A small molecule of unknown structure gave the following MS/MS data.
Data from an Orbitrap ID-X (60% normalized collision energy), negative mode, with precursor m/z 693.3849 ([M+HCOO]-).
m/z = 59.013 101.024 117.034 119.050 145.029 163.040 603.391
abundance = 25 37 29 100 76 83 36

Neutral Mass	648.3873
Formula	C36H56O10
Np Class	Terpenoids; Triterpenoids
Smiles	C12(C)CCC(OC3OC(CO)C(O)C(O)C3O)C(C)(C)C1CCC1(C)C2CC=C2C3C(C)C(C)CCC3(C(=O)O)CCC21C(=O)O
Name	Quinovic acid 3-O-beta-D-glucoside
